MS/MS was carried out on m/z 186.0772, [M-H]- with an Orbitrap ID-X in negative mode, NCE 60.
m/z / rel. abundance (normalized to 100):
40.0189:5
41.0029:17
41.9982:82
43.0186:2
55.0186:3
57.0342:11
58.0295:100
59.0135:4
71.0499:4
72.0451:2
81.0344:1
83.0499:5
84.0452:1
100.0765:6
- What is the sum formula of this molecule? C8H13NO4
- Which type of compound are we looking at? Keto acids and derivatives / Medium-chain keto acids and derivatives
- Can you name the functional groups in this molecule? carboxylic acid, amide, ketone
- Give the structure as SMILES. C(CC(=O)O)C(=O)C(C)NC(C)=O
- What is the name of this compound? Alaremycin 2
